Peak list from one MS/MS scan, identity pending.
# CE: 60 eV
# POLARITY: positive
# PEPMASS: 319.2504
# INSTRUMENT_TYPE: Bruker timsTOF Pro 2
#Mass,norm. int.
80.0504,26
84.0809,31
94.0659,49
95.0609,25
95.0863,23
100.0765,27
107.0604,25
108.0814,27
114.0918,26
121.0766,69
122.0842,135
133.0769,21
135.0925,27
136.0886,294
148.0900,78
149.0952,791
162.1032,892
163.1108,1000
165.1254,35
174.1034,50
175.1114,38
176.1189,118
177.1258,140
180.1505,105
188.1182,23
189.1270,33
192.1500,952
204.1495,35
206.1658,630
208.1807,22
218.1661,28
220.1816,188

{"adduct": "[M+H]+", "neutral_mass": "318.2420", "precursor_ion": "C18H31N4O+", "formula": "C18H30N4O", "name": "1-{4-[4,6-dimethyl-5-(2-methylpropyl)pyrimidin-2-yl]-1,4-diazepan-1-yl}propan-1-one", "smiles": "CCC(=O)N1CCCN(c2nc(C)c(CC(C)C)c(C)n2)CC1"}
